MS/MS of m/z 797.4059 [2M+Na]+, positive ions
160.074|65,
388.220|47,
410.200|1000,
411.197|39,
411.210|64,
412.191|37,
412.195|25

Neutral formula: C20H29N5OS. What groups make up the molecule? amide; tertiary amine; piperidine; pyrazole; thiazole. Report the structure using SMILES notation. Cn1cc(-c2csc(CN3CCC(NC(=O)C4CCCCC4)CC3)n2)cn1. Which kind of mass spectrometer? Bruker timsTOF Pro 2. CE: 40 eV. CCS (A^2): 277.3.
